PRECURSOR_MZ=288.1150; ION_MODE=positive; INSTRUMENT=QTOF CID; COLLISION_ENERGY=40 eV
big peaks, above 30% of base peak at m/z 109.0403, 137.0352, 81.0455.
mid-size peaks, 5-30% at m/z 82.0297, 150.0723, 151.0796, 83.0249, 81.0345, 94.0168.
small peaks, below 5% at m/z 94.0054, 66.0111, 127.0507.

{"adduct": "[M+H]+", "formula": "C15H14FN3O2", "smiles": "COc1ccc(C(=O)N2CCCc3cc(F)ccc32)nn1"}
